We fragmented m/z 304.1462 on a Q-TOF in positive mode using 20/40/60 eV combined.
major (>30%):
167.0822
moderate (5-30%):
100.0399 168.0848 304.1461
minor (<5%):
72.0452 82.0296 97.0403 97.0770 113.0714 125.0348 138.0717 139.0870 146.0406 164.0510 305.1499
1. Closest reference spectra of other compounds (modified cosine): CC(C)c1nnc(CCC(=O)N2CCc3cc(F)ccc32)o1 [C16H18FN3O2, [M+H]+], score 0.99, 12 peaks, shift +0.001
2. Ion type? [M+H]+
3. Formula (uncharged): C16H18FN3O2
4. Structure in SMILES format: CC(C)c1nnc(CCC(=O)N2CCc3ccc(F)cc32)o1
5. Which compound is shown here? 1-(6-fluoro-2,3-dihydro-1H-indol-1-yl)-3-[5-(propan-2-yl)-1,3,4-oxadiazol-2-yl]propan-1-one
